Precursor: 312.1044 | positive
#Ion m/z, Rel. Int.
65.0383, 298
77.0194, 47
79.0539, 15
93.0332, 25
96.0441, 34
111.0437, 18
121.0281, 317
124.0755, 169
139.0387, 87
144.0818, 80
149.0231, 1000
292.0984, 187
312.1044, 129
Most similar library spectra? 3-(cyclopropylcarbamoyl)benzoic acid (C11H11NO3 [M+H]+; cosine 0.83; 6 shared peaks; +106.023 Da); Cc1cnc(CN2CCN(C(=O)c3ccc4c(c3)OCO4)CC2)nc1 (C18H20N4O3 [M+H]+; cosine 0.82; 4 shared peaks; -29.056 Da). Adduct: [M+H]+. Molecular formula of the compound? C15H15F2NO4. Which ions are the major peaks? 149.0231 C8H5O3+; 121.0281 C7H5O2+; 65.0383 C5H5+. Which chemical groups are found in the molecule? carboxylic acid; amide; benzene ring. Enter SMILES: N(CC12OCCCC1C2(F)F)C(=O)c1cccc(C(=O)O)c1. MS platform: Orbitrap ID-X. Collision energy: NCE 15/20/60 merged.
